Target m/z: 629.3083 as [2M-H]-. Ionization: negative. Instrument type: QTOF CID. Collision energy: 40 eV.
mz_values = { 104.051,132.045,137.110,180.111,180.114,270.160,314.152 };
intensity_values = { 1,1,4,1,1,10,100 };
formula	C17H21N3O3
smiles	Cn1nc(C(C)(C)C)cc1C(=O)NCc1cccc(C(=O)O)c1
